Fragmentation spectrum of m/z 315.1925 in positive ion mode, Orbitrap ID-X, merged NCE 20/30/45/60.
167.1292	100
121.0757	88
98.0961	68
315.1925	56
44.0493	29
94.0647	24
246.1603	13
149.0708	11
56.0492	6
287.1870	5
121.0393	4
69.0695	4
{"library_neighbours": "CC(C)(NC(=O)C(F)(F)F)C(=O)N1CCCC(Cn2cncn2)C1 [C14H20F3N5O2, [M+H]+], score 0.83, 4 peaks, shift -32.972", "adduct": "[M+H]+", "neutral_mass": "314.1855", "candidate_formulas": "C12H27FN2O6 (-0.3 ppm), C16H30N2S2 (+0.6 ppm), C16H22N6O (-0.9 ppm), C11H22F4N6 (+3.2 ppm), C15H26N2O5 (+3.3 ppm); 10 CHNOPSFCl formulas within 5 ppm", "formula": "C16H22N6O", "fragments": "246.1603 C14H20N3O+; 167.1292 C8H15N4+; 149.0708 C8H9N2O+; 121.0757 C7H9N2+; 98.0961 C6H12N+; 94.0647 C6H8N+; 56.0492 C3H6N+; 44.0493 C2H6N+", "smiles": "O=C(C1CCc2cn[nH]c2C1)N1CCCC(Cn2ccnn2)C1"}
